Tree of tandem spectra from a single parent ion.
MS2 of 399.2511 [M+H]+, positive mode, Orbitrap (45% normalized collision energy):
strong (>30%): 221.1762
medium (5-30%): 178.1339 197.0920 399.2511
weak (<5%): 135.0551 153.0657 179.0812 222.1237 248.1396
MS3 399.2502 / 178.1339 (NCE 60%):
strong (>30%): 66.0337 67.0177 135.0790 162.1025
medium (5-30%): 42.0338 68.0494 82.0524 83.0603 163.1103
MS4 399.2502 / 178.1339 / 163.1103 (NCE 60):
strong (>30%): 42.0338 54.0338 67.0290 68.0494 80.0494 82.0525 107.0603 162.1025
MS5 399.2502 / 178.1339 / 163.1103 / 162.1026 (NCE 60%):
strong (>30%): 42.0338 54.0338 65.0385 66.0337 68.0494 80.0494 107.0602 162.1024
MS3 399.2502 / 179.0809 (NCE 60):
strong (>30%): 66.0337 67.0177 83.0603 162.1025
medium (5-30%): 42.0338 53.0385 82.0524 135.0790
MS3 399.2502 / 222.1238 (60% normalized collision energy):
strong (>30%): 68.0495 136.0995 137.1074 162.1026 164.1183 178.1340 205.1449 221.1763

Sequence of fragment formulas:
C21H31N6O2+, minus C11H15N3O2 gives C10H16N3+, minus CH3 gives C9H13N3+, minus H gives C9H12N3+
C21H31N6O2+, minus C12H20N4 gives C9H11N2O2+
C21H31N6O2+, minus C10H15N3 gives C11H16N3O2+
Molecular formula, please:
C21H30N6O2
Annotated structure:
Cc1cc(N2CCN(C(=O)c3n[nH]c4c3CC(C)OC4C)CC2)nc(C(C)C)n1
